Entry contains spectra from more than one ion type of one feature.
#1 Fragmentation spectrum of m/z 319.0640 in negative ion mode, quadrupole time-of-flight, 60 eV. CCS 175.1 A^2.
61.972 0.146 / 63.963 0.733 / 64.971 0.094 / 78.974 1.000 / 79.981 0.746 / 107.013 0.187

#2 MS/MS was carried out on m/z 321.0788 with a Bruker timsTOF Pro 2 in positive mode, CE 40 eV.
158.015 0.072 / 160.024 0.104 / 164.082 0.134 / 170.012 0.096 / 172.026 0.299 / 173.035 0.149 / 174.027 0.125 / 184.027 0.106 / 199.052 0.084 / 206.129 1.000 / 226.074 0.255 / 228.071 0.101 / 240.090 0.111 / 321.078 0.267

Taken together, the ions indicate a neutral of 320.0713 from 319.0640 as [M-H]-; 320.0715 from 321.0788 as [M+H]+.
Formula	C11H17ClN4O3S
Fragments	from the [M+H]+ precursor, 240.090 C11H15ClN3O+, 226.074 C10H13ClN3O+, 206.129 C11H16N3O+, 172.026 C6H7ClN3O+, 164.082 C8H10N3O+
Smiles	COc1ncc(Cl)c(N2CC(C)C(CS(N)(=O)=O)C2)n1
